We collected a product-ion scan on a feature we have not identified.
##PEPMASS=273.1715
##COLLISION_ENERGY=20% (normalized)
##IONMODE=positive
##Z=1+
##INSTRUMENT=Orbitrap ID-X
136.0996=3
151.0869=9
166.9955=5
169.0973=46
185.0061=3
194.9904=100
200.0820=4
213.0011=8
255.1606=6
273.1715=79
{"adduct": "[M+H]+", "formula": "C15H20N4O", "smiles": "CCc1cccnc1NC(=O)c1cc(C(C)C)n(C)n1"}
